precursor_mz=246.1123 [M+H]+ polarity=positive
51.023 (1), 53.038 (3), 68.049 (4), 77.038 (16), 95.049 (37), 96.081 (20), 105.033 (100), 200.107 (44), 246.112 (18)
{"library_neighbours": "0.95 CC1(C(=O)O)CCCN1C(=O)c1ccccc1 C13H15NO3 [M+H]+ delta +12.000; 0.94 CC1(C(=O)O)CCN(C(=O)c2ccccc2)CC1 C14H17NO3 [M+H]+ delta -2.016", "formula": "C14H15NO3", "neutral_losses": "CH2O2 (formic acid (or H2O + CO)) to 200.107", "groups": "carboxylic acid; amide; benzene ring; piperidine; pyrrolidine", "smiles": "O=C(O)C1C2CCC(C2)N1C(=O)c1ccccc1", "instrument": "Orbitrap ID-X", "collision_energy": "NCE 20/30/60 merged"}
